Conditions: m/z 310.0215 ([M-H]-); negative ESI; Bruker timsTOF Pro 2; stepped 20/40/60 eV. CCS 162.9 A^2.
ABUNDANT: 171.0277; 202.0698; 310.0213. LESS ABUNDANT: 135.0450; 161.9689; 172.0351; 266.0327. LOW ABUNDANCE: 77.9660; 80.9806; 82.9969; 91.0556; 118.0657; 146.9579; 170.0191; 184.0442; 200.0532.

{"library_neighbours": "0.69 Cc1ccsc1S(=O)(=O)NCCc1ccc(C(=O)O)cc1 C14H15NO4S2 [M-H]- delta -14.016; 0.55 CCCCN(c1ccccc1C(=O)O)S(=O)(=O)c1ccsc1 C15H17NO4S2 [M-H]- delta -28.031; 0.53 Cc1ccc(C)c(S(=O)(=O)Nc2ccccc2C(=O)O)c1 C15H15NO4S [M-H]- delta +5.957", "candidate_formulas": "C13H13NO4S2 (+0.6 ppm), C7H15F2NO6S2 (-6.8 ppm), C11H16ClFNO2PS (-7.8 ppm); 66 CHNOPSFCl formulas within 10 ppm", "formula": "C13H13NO4S2", "neutral_losses": "CO2 (carbon dioxide) to 266.0327", "smiles": "O=C(O)c1cccc(CCNS(=O)(=O)c2cccs2)c1"}
